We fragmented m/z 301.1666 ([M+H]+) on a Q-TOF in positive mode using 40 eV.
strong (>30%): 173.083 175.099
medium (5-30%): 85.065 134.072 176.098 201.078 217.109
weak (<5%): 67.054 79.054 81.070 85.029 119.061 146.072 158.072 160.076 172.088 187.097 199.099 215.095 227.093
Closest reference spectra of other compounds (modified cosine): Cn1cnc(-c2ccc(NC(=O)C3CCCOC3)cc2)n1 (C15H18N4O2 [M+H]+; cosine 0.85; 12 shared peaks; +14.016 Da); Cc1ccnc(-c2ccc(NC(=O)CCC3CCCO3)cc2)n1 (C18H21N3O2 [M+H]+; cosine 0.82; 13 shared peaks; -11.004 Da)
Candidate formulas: C10H26Cl2N6 (-0.9 ppm), C16H20N4O2 (+2.3 ppm), C15H24O6 (+6.8 ppm), C9H25FN6S2 (+9.0 ppm); 25 CHNOPSFCl formulas within 10 ppm
Identify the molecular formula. C16H20N4O2
Putative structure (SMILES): c1(-c2ncn(C)n2)ccc(NC(=O)CC2CCCCO2)cc1
Identify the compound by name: N-[4-(1-methyl-1H-1,2,4-triazol-3-yl)phenyl]-2-(oxan-2-yl)acetamide
